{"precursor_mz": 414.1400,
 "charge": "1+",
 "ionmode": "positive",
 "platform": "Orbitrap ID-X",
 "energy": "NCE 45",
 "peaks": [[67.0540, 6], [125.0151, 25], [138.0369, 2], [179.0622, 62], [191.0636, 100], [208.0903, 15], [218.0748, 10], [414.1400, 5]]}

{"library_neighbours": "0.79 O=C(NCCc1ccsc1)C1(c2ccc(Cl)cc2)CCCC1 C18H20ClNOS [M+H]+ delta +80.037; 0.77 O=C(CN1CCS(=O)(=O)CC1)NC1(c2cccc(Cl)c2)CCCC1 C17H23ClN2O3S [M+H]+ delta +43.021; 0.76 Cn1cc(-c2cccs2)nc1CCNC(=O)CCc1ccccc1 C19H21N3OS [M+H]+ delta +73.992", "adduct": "[M+H]+", "candidate_formulas": "C22H24ClN3OS (-0.3 ppm), C14H26Cl2FN7S (-1.0 ppm), C11H20F5N5O6 (-1.6 ppm), C12H25F2NO12 (-4.3 ppm); 87 CHNOPSFCl formulas within 5 ppm", "formula": "C22H24ClN3OS", "fragments": "191.0636 C10H11N2S+; 179.0622 C11H12Cl+; 125.0151 C7H6Cl+", "diagnostic_ions": "125.0151 = chlorobenzyl", "groups": "amide; benzene ring; thiophene; imidazole; aryl chloride", "smiles": "Cn1cc(-c2cccs2)nc1CCNC(=O)C1(c2ccc(Cl)cc2)CCCC1"}
